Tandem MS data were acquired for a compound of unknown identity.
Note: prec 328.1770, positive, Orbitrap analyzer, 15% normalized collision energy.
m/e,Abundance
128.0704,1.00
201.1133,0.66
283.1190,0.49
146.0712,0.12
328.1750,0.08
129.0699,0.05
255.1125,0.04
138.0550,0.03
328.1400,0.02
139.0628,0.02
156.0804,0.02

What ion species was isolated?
[M+H]+
Neutral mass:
327.1695
What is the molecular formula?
C17H21N5O2
Structure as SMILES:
CCNC(=O)CCC(=O)N1CC(n2cc(-c3ccccc3)nn2)C1
